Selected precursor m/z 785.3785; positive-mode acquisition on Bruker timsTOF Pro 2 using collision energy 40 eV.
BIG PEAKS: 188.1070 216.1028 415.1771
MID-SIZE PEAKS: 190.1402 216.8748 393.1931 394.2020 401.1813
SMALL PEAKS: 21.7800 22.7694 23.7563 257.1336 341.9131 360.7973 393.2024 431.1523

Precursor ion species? [2M+H]+. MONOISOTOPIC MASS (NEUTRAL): 392.1848. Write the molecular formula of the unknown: C22H24N4O3. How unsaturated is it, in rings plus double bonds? 13. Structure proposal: O=C(Nc1cccc(N2CCNC2=O)c1)C1CCCN1C(=O)Cc1ccccc1.
